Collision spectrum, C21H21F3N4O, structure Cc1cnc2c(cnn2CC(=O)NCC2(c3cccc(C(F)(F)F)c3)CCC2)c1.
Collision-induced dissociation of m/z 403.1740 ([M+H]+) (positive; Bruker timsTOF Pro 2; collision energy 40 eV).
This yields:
134.072 10
146.072 100 C8H8N3+
157.046 7
159.042 65 C8H6F3+
173.078 5
213.089 6 C12H12F3+
355.137 8 C19H17F2N4O+
383.168 8 C21H21F2N4O+
CCS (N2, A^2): 184.8
